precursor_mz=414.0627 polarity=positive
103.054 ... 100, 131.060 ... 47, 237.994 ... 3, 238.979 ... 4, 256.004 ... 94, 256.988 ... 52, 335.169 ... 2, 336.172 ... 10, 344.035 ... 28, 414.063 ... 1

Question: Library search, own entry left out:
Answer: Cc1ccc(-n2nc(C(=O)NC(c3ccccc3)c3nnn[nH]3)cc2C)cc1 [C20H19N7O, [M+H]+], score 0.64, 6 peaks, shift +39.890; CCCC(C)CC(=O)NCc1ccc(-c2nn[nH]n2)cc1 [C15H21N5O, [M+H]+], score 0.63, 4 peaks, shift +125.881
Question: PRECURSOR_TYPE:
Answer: [M+H]+
Question: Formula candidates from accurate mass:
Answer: C18H13Cl2N7O (-1.1 ppm), C11H21ClFNO10S (-1.1 ppm), C14H19ClF2N3O3PS (+3.1 ppm), C12H16FN3O10S (+3.3 ppm), C11H19Cl2F2N3O7 (-3.4 ppm); 115 CHNOPSFCl formulas within 5 ppm
Question: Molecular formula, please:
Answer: C18H13Cl2N7O
Question: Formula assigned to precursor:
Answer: C18H14Cl2N7O+
Question: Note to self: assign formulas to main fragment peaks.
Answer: 256.004 C10H8Cl2N3O+; 238.979 C10H5Cl2N2O+
Question: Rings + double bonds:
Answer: 15
Question: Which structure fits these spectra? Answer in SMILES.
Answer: O=C(NC(c1ccccc1)c1nn[nH]n1)c1ccn(-c2ccc(Cl)cc2Cl)n1
Question: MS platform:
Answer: Orbitrap ID-X
Question: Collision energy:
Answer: NCE 15
